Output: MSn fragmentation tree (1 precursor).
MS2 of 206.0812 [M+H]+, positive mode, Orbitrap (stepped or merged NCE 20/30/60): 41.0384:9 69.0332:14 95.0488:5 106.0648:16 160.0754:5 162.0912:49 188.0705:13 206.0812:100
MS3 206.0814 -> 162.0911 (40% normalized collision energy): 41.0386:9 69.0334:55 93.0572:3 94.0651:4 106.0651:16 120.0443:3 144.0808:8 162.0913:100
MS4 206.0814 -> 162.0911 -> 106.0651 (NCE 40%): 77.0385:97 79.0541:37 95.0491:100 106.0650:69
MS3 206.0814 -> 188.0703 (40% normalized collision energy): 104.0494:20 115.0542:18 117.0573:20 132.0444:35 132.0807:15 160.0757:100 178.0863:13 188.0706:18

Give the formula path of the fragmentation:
C11H12NO3+ -(CO2)-> C10H12NO+ -(C3H4O)-> C7H8N+
C11H12NO3+ -(H2O)-> C11H10NO2+
Candidate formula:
C11H11NO3
Structure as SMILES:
O=C(O)c1ccc(N2CCCC2=O)cc1
